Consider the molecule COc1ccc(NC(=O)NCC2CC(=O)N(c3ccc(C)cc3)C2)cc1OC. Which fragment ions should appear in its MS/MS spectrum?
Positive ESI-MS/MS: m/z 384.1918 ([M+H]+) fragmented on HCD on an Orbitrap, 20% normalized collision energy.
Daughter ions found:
productMz = 81.0334 | h = 31 | ion = C5H5O+; productMz = 154.0861 | h = 261 | ion = C8H12NO2+; productMz = 180.0655 | h = 24 | ion = C9H10NO3+; productMz = 188.1071 | h = 21 | ion = C12H14NO+; productMz = 204.0654 | h = 54 | ion = C11H10NO3+; productMz = 205.1335 | h = 999 | ion = C12H17N2O+; productMz = 231.1129 | h = 387 | ion = C13H15N2O2+; productMz = 384.1916 | h = 106 | ion = C21H26N3O4+
